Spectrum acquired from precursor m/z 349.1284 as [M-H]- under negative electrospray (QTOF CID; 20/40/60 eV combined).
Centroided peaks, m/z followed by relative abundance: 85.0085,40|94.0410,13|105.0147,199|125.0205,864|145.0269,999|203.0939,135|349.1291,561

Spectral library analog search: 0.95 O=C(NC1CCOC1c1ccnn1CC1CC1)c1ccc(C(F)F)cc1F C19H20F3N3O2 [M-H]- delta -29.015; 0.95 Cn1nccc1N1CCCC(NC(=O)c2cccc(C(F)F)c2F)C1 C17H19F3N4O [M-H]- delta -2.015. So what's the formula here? C17H17F3N4O. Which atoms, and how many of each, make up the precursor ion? C17H16F3N4O-. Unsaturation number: 10. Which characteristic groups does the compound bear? amide; benzene ring; pyrrolidine; aryl fluoride. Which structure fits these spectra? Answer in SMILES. N1(c2cccnn2)CCCC1CNC(=O)c1cccc(C(F)F)c1F.
